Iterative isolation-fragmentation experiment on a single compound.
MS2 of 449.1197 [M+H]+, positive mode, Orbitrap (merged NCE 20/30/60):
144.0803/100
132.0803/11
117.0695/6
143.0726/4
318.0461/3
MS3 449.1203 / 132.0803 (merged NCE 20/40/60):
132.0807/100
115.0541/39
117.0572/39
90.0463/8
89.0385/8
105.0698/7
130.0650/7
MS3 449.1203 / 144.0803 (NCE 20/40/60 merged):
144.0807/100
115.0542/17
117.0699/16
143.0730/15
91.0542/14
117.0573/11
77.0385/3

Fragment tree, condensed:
C21H25N2O5S2+, minus C12H15NO5S2 gives C9H10N+
C21H25N2O5S2+, minus C11H15NO5S2 gives C10H10N+
Formula	C21H24N2O5S2
Smiles	COc1ccc(S(=O)(=O)C2CS(=O)(=O)CC2NCCc2c[nH]c3ccccc23)cc1
